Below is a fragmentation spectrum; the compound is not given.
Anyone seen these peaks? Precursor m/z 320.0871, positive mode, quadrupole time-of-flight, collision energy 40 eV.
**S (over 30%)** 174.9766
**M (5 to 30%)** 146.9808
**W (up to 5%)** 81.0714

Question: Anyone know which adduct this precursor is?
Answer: [M+H]+
Question: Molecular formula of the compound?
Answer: C14H16ClF2NO3
Question: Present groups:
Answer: amide, alcohol, benzene ring, pyrrolidine, aryl fluoride, aryl chloride
Question: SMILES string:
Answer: O=C(c1cc(F)c(Cl)cc1F)N1CC(CO)C(CCO)C1
Question: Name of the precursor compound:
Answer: 2-[1-(4-chloro-2,5-difluorobenzoyl)-4-(hydroxymethyl)pyrrolidin-3-yl]ethan-1-ol
